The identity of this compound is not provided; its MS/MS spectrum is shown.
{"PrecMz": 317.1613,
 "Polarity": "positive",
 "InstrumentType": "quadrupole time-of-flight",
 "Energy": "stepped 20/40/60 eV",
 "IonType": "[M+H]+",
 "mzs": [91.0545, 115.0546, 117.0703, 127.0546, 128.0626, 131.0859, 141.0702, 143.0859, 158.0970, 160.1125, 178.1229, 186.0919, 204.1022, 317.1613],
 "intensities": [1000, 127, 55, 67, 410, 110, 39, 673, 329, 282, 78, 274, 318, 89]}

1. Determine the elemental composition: C16H20N4O3
2. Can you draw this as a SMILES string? Cc1nonc1CNC(=O)N1CCC(CO)(c2ccccc2)C1
3. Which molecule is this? 3-(hydroxymethyl)-N-[(4-methyl-1,2,5-oxadiazol-3-yl)methyl]-3-phenylpyrrolidine-1-carboxamide
